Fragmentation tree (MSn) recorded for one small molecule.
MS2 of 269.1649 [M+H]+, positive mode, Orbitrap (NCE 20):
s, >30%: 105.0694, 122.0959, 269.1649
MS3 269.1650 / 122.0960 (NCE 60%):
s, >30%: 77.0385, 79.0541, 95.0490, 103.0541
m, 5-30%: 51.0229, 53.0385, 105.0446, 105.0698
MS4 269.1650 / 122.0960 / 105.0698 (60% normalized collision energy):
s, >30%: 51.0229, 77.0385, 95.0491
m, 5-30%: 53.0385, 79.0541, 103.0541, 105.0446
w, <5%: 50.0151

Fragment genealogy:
C17H21N2O+, minus C9H9NO gives C8H12N+, minus H3N gives C8H9+
{"formula": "C17H20N2O", "smiles": "O=C(NCCc1ccccc1)NCCc1ccccc1", "name": "1,3-Diphenethylurea"}
